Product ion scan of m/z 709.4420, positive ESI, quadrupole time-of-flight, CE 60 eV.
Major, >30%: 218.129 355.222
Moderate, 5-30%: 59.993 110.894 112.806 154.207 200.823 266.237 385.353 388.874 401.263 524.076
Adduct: [2M+H]+
Formula: C19H26N6O
Groups: amide; pyridine; pyrrolidine
Smiles: C1C(C)C(C(=O)NCc2nnc(C3CCC3)n2C)CN1c1ccccn1
